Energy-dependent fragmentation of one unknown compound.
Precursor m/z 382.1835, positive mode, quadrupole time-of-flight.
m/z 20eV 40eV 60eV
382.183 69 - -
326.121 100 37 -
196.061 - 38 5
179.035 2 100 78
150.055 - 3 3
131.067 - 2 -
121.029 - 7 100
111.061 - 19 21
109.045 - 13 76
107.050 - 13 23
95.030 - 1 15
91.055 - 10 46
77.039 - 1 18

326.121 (C16H18F2NO4+) rules the low-energy spectrum, and 121.029 (C7H5O2+) rules the high-energy one.
Precursor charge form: [M+H]+. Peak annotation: 326.121 C16H18F2NO4+, 196.061 C9H10NO4+, 179.035 C9H7O4+, 121.029 C7H5O2+, 111.061 C7H8F+, 109.045 C7H6F+, 107.050 C7H7O+, 95.030 C6H4F+. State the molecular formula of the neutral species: C20H25F2NO4. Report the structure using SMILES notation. c1cc(OCC(=O)OC(C)(C)C)ccc1C(=O)NC1CC2(C1)CC(F)(F)C2. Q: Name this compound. tert-butyl 2-[4-({6,6-difluorospiro[3.3]heptan-2-yl}carbamoyl)phenoxy]acetate.
